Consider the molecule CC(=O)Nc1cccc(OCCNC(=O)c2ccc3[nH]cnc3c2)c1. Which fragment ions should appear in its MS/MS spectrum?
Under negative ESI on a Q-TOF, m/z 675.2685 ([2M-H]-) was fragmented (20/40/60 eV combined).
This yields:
150.056 <46> C8H8NO2-
156.056 <31> C9H6N3-
186.067 <433> C10H8N3O-
337.130 <1000> C18H17N4O3-
CCS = 256.2
